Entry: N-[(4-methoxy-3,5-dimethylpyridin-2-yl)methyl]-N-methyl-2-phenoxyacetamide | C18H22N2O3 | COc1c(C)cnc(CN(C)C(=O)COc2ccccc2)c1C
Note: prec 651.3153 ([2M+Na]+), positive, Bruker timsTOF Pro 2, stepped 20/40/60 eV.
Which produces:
<337.152, 999>; <243.112, 168>; <221.131, 48>
Collision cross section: 253.9
